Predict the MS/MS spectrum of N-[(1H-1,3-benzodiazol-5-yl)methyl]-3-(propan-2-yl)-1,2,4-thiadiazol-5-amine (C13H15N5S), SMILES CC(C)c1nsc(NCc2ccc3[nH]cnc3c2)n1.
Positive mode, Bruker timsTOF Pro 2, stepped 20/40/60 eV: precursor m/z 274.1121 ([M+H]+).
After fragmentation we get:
77.039 48
104.050 76
131.061 999
144.059 86
274.112 32
